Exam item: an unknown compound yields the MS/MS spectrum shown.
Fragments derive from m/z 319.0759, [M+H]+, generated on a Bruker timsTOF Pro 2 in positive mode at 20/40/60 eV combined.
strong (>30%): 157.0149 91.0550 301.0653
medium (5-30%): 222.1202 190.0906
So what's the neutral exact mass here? 318.0674. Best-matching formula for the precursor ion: C15H15N2O4S+. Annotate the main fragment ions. 301.0653 C15H13N2O3S+, 91.0550 C7H7+. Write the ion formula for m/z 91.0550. C7H7+. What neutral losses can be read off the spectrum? H2O (water) to 301.0653. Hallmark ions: 91.0550 = benzyl/tropylium. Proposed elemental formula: C15H14N2O4S. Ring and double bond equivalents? 10. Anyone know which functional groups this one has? carboxylic acid, amide, benzene ring, thiazole. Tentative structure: c12ccccc1C(C(=O)NCc1nc(C)c(C(=O)O)s1)CO2.
